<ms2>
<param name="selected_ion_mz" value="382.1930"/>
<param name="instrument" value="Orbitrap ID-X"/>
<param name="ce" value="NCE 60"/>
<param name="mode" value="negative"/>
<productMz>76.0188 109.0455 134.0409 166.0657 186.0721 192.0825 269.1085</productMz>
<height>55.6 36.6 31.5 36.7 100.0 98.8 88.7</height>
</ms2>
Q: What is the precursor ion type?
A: [M-H]-
Q: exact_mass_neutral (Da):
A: 383.2009
Q: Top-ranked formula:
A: C22H26FN3O2
Q: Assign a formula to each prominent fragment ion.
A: 192.0825 C11H11FNO-, 186.0721 C12H9FN-, 76.0188 C5H2N-
Q: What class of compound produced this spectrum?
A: Organoheterocyclic compounds > Pyridines and derivatives > Phenylpyridines
Q: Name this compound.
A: Losmapimod
Q: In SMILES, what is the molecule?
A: Cc1c(F)cc(C(=O)NC2CC2)cc1-c1ccc(C(=O)NCC(C)(C)C)cn1
